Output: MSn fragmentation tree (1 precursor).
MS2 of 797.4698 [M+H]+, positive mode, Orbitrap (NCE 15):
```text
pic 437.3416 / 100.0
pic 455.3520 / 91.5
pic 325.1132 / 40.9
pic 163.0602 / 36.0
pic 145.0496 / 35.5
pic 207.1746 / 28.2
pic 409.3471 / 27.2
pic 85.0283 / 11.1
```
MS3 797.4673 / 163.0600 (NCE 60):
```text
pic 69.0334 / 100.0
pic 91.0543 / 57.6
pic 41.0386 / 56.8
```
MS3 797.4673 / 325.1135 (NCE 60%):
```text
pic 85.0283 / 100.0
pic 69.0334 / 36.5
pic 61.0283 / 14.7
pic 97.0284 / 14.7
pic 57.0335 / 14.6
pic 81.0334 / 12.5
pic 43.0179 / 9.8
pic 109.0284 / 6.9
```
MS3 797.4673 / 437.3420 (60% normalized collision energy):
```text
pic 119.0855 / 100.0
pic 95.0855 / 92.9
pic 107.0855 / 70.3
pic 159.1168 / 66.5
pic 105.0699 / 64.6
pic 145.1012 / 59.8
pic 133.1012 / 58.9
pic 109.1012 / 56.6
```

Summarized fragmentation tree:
C42H69O14+, minus C36H58O9 gives C6H11O5+
C42H69O14+, minus C30H48O4 gives C12H21O10+
C42H69O14+, minus C12H24O12 gives C30H45O2+
Elemental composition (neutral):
C42H68O14
Into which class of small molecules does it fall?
Terpene glycosides
State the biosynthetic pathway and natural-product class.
Terpenoids; Triterpenoids; Oleanane triterpenoids
Name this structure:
(3beta,5xi,9xi)-3-{[2-O-(beta-D-Glucopyranosyl)-beta-D-glucopyranosyl]oxy}-23-hydroxyolean-12-en-28-oic acid
Give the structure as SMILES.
CC1(C)CCC2(C(=O)O)CCC3(C)C(=CCC4C5(C)CCC(OC6OC(CO)C(O)C(O)C6OC6OC(CO)C(O)C(O)C6O)C(C)(CO)C5CCC43C)C2C1
Isolated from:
Hedera taurica, Hedera helix, Hedera colchica
